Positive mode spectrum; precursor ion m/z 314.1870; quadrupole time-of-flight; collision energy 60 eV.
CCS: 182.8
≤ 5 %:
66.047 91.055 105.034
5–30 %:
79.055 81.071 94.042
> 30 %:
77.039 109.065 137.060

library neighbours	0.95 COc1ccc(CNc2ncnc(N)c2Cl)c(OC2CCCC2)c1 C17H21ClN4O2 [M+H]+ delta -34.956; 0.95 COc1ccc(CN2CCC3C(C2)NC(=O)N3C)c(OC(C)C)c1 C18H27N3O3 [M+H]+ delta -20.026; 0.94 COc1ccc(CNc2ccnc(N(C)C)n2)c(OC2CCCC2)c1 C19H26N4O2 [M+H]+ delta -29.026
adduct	[M+H]+
neutral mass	313.1790
candidate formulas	C11H23N9S (0.0 ppm), C18H23N3O2 (+2.2 ppm), C12H25F2N3O4 (-5.1 ppm), C15H27N3O2S (-8.5 ppm), C12H28ClN3O4 (+9.2 ppm); 25 CHNOPSFCl formulas within 10 ppm
formula	C18H23N3O2
fragments	137.060 C8H9O2+, 109.065 C7H9O+, 77.039 C6H5+
smiles	COc1ccc(CNc2ccnc(C)n2)c(OC2CCCC2)c1
